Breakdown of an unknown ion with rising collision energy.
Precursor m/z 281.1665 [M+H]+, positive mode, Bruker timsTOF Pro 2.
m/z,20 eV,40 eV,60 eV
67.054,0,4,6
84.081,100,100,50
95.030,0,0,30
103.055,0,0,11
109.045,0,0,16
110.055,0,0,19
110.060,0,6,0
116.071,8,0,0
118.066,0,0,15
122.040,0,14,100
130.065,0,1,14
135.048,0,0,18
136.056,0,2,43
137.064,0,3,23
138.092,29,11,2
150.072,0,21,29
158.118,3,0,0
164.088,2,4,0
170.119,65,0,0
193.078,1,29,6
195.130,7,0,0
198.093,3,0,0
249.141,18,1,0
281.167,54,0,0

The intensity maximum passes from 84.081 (C5H10N+) at low energy to 122.040 (C7H5FN+) at high energy.
1. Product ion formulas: 249.141 C14H18FN2O+, 193.078 C10H10FN2O+, 170.119 C9H16NO2+, 150.072 C9H9FN+, 137.064 C8H8FN+, 136.056 C8H7FN+, 135.048 C8H6FN+, 130.065 C9H8N+
2. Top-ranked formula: C15H21FN2O2
3. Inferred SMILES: C1(Nc2ccccc2F)CCN(C(=O)CCOC)CC1
